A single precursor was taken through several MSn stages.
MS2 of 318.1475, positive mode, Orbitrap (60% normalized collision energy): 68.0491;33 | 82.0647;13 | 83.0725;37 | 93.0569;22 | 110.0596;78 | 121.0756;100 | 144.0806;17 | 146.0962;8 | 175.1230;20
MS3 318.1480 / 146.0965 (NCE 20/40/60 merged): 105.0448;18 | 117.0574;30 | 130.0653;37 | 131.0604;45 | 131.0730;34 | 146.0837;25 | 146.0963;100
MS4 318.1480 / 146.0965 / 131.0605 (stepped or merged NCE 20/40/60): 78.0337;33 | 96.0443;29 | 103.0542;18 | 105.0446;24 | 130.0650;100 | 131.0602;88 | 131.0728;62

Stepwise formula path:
C16H21ClN5+, minus C6H9ClN4 gives C10H12N+
adduct	[M+H]+
formula	C16H20ClN5
smiles	CN(c1ncc(Cl)cn1)C1CCN(Cc2ccccn2)CC1
name	5-chloro-N-methyl-N-{1-[(pyridin-2-yl)methyl]piperidin-4-yl}pyrimidin-2-amine
